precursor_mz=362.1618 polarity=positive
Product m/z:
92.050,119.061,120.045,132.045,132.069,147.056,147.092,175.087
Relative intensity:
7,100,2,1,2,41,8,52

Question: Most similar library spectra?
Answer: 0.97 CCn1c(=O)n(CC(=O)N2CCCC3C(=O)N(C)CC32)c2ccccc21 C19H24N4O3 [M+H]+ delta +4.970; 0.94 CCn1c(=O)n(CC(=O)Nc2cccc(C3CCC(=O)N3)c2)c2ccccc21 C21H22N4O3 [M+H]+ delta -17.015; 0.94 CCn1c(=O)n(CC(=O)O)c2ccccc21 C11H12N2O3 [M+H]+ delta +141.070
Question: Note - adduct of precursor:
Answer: [M+H]+
Question: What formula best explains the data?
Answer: C20H19N5O2
Question: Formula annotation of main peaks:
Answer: 175.087 C10H11N2O+, 147.092 C9H11N2+, 147.056 C8H7N2O+, 119.061 C7H7N2+, 92.050 C6H6N+
Question: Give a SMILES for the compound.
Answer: CCn1c(=O)n(CC(=O)Nc2cccc(-n3cccn3)c2)c2ccccc21
Question: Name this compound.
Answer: 2-(3-ethyl-2-oxo-2,3-dihydro-1H-1,3-benzodiazol-1-yl)-N-[3-(1H-pyrazol-1-yl)phenyl]acetamide
Question: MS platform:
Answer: Bruker timsTOF Pro 2
Question: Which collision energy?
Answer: 60 eV
Question: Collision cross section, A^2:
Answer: 176.9
